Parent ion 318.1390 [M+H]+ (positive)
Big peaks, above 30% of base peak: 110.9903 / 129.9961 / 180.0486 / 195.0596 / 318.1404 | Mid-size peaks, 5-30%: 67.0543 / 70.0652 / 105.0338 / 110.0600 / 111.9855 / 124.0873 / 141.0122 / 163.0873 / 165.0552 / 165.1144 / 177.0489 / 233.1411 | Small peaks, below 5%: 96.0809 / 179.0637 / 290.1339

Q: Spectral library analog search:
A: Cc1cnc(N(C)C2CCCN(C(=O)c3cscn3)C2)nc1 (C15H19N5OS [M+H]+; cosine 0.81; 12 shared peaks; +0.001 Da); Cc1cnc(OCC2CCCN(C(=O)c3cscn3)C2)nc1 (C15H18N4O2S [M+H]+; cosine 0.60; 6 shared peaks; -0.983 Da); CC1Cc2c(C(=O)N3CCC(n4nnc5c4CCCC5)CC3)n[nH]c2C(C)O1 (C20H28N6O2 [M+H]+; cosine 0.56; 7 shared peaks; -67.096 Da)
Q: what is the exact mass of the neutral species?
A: 317.1310
Q: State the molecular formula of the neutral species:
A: C15H19N5OS
Q: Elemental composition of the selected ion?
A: C15H20N5OS+
Q: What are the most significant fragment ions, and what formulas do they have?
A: 195.0596 C9H11N2OS+; 180.0486 C9H10NOS+; 124.0873 C6H10N3+; 110.9903 C5H3OS+; 70.0652 C4H8N+
Q: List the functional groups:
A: amide; piperazine; thiophene
Q: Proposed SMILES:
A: CN(C)c1cc(N2CCN(C(=O)c3cccs3)CC2)cnn1
Q: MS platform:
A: Orbitrap ID-X
Q: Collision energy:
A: 45% (normalized)
